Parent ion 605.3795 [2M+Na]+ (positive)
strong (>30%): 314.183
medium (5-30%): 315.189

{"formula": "C16H25N3O2", "precursor_ion": "C32H50N6NaO4+", "fragments": "314.183 C16H25N3NaO2+", "instrument": "Bruker timsTOF Pro 2", "collision_energy": "60 eV", "ccs": "255.8"}
